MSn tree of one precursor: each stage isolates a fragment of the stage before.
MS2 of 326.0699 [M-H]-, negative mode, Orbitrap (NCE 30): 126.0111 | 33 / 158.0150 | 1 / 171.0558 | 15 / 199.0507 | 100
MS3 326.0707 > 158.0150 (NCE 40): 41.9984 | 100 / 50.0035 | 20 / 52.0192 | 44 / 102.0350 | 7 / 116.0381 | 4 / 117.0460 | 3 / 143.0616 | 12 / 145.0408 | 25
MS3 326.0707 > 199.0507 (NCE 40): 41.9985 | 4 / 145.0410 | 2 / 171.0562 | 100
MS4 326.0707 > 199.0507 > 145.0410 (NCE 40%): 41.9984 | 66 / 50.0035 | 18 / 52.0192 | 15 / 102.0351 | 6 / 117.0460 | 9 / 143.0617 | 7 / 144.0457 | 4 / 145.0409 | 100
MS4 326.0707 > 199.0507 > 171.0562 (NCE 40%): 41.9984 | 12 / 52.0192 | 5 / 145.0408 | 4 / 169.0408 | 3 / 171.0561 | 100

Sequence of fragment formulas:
C17H13ClN3O2- -(C6H6ClN)-> C11H7N2O2- -(C3H2O)-> C8H5N2O-
C17H13ClN3O2- -(C6H6ClN)-> C11H7N2O2- -(CO)-> C10H7N2O-
Q: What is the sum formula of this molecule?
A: C17H14ClN3O2
Q: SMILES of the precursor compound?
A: O=C(CCc1nc(=O)c2ccccc2[nH]1)Nc1cccc(Cl)c1
Q: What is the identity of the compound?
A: N-(3-chlorophenyl)-3-(4-oxo-3,4-dihydroquinazolin-2-yl)propanamide
